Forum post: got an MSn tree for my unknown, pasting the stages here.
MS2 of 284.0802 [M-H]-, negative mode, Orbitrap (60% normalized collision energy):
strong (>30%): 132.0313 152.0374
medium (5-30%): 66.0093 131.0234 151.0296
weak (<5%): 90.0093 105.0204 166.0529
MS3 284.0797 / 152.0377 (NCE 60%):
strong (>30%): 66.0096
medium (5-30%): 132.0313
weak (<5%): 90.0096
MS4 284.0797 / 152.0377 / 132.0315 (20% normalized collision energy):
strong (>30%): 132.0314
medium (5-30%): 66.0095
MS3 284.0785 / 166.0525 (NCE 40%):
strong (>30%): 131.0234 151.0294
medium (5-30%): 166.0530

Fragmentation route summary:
C10H11FN5O4-, minus C5H8O4 gives C5H3FN5-, minus FH gives C5H2N5-
Q: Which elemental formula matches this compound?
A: C10H12FN5O4
Q: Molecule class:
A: Nucleosides, nucleotides, and analogues / Purine nucleosides
Q: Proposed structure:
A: Nc1nc(F)nc2c1ncn2C1OC(CO)C(O)C1O
Q: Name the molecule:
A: Fludarabine
